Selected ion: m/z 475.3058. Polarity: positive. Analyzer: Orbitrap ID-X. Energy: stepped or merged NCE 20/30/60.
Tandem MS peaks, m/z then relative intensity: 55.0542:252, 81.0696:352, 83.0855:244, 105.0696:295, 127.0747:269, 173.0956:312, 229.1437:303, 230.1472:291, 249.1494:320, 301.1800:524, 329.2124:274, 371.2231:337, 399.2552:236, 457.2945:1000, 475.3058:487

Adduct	[M+H-2H2O]+
Fragments	457.2945 C28H41O5+; 301.1800 C19H25O3+; 81.0696 C6H9+
Formula	C28H46O8
Rdbe	6
Np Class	Terpenoids / Steroids / Ecdysteroids
Smiles	CC(CC(O)C(C)(O)C1CCC2(O)C3=CC(=O)C4CC(O)C(O)CC4(C)C3CCC12C)C(C)(O)CO
Reported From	Chenopodium quinoa
